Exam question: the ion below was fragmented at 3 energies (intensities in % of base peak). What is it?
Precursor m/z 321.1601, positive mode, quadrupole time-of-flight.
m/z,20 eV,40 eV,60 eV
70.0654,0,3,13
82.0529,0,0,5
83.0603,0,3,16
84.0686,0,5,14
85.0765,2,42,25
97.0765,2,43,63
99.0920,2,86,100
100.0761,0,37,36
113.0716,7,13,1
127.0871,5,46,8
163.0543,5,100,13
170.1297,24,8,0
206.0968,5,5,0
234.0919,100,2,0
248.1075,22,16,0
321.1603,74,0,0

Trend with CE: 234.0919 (C8H16N3O3S+) dominant early, 99.0920 (C5H11N2+) dominant late.
Q: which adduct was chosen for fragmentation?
[M+H]+
Best-fit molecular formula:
C12H24N4O4S
Give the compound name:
N-ethyl-2-[4-(morpholine-4-sulfonyl)piperazin-1-yl]acetamide
Which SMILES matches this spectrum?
CCNC(=O)CN1CCN(S(=O)(=O)N2CCOCC2)CC1
